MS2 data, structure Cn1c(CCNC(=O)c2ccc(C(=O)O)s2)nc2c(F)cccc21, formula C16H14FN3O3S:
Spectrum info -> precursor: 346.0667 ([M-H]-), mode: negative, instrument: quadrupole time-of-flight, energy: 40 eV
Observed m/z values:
W below 5% at m/z 65.998 161.052 [C9H6FN2-] 204.057.
M 5-30% at m/z 82.996 [C4H3S-] 148.044 163.068 [C9H8FN2-] 302.077 [C15H13FN3OS-].
S above 30% of base peak at m/z 126.002 [C5H4NOS-].
Collision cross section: 189.7
